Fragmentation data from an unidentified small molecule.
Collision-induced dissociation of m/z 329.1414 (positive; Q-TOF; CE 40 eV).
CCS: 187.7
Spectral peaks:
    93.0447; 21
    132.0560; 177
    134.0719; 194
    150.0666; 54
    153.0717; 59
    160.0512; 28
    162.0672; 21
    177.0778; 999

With [M+H]+ as the ion type, we get M = 329.1414 - 1.0073 = 328.1341.
51 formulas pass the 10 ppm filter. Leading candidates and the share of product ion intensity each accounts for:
C18H21N2O2P +0.2 ppm, 100%
C17H17FN4O2 +1.7 ppm, 100%
C20H16N4O +5.2 ppm, 100%
Fragment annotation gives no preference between C17H17FN4O2 and C20H16N4O; C17H17FN4O2 is the formula (+1.7 ppm, RDBE 11).
Fragment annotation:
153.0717 C9H10FO+, loss of C8H8N4O
132.0560 C7H6N3+, loss of C10H12FNO2
Which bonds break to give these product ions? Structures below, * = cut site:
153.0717 *C(C)c1ccc(OC)c(F)c1
132.0560 *c1cnc2[nH]c(C)nc2c1
Match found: C17H17FN4O2 / COc1ccc(C(C)NC(=O)c2cnc3[nH]c(C)nc3c2)cc1F
